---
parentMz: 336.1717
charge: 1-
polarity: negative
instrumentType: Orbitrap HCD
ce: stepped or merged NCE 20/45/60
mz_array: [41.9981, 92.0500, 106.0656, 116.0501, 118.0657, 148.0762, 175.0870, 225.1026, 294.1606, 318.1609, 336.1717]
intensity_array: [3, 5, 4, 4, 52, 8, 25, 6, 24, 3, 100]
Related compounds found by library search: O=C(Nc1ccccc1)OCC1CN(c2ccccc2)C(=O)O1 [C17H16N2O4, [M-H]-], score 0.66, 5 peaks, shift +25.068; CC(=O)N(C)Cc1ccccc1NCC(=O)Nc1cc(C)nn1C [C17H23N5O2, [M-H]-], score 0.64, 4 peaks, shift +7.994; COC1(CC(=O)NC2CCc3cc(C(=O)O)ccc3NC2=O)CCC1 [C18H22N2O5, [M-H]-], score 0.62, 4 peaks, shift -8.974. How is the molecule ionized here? [M-H]-. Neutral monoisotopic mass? 337.1790. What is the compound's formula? C20H23N3O2. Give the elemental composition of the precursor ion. C20H22N3O2-. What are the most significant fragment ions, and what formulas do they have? 294.1606 C18H20N3O-, 175.0870 C10H11N2O-, 118.0657 C8H8N-. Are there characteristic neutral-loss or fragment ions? 41.9981 = cyanate. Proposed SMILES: c1(NC(C)=O)cc(C(=O)N2CCN(c3ccccc3)CC2)ccc1C.
